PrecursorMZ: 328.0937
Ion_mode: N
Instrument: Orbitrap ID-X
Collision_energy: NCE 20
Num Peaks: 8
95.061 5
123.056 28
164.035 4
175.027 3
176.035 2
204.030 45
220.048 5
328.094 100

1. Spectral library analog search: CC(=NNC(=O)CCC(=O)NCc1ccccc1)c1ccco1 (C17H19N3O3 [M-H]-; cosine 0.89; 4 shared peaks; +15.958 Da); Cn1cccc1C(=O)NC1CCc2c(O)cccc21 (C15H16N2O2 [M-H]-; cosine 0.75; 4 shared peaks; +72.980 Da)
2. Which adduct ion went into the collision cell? [M-H]-
3. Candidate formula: C16H15N3O5
4. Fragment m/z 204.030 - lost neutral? C6H8N2O
5. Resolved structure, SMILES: CC(=NNC(=O)CNC(=O)c1ccc2c(c1)OCO2)c1ccco1
